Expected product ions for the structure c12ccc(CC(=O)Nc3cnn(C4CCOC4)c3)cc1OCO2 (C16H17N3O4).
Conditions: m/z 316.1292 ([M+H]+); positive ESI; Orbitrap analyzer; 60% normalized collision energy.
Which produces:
```text
41.038/5.9 = C3H5+
43.054/5.2 = C3H7+
57.044/4.7
71.049/35.2 = C4H7O+
84.055/31.7 = C3H6N3+
107.049/2.7 = C7H7O+
135.044/100.0 = C8H7O2+
246.087/3.2 = C12H12N3O3+
```
